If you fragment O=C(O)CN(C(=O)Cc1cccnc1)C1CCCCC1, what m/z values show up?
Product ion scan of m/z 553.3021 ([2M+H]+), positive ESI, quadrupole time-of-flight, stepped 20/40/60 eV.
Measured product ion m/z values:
m/z: 120.0448,138.0556,158.1178,195.0747,277.1554
RelativeIntensity: 0.04,0.14,0.04,0.04,1.00
